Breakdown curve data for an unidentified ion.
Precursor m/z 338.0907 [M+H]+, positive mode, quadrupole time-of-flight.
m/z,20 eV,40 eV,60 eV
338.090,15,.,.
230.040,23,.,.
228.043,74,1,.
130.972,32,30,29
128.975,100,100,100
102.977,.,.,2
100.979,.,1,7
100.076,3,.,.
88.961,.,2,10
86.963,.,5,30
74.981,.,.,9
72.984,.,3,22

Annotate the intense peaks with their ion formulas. 228.043 C10H11ClNO3+; 128.975 C5H2ClO2+; 72.984 C3H2Cl+. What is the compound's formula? C15H16ClN3O4. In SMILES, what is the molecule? CC1OCCN(C(=O)c2ccoc2Cl)C1c1nc(C2CC2)no1. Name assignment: (2R,3S)-4-(2-chlorofuran-3-carbonyl)-3-(3-cyclopropyl-1,2,4-oxadiazol-5-yl)-2-methylmorpholine.
